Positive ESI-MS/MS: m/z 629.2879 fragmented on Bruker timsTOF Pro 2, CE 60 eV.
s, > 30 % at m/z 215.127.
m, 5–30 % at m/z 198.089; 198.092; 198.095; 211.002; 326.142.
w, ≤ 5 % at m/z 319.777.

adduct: [2M+Na]+
formula: C15H18FN5O
fragments: 215.127 C10H16N4Na+
smiles: CN(C)c1ccc(C2CCCN2C(=O)c2cc(F)c[nH]2)nn1
